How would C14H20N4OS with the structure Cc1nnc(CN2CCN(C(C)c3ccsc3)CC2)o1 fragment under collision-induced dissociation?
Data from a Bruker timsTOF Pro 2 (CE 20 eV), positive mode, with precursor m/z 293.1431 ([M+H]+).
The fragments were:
(111.0271,100%), (99.0925,88%), (183.1250,88%), (113.0232,11%),
(209.1124,8%), (293.1404,3%), (77.0394,2%)
CCS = 163.0
